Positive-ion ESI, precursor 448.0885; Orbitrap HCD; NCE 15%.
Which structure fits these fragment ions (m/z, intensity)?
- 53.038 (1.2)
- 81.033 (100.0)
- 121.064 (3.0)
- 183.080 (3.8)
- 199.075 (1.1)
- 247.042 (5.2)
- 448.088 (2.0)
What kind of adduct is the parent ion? [M+H]+
Molecular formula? C21H21NO6S2
Q: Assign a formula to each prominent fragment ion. 247.042 C13H11O3S+; 183.080 C13H11O+; 81.033 C5H5O+
Substructures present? sulfone; methoxy; sulfonamide; benzene ring; furan
Translate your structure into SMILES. COc1ccc(-c2ccc(S(=O)(=O)N3CC(S(=O)(=O)Cc4ccco4)C3)cc2)cc1
